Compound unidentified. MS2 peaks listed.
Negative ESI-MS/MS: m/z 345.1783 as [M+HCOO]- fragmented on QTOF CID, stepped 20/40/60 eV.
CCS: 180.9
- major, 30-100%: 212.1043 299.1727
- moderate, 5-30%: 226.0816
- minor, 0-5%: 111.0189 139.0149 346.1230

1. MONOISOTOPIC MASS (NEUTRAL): 300.1798
2. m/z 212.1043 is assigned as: C9H14N3O3-
3. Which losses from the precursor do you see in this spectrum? CH2O2 (formic acid from the adduct) to 299.1727
4. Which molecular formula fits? C13H24N4O4
5. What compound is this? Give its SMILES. CCN(CC)C(=O)CNC(=O)NCC(=O)N1CCOCC1
6. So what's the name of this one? N,N-diethyl-2-({[2-(morpholin-4-yl)-2-oxoethyl]carbamoyl}amino)acetamide
